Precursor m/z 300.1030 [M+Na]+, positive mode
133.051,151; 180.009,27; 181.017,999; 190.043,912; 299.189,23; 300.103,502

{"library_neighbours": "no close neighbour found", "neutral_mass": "277.1136", "formula": "C15H19NO2S", "precursor_ion": "C15H19NNaO2S+", "fragments": "190.043 C9H11NaOS+; 181.017 C6H8NNaO2S+; 133.051 C6H8NNaO+", "rdbe": "7", "smiles": "Cc1ccc(C)c(CS(=O)Cc2nc(C)c(C)o2)c1", "instrument": "Bruker timsTOF Pro 2", "collision_energy": "stepped 20/40/60 eV", "ccs": "167.2"}
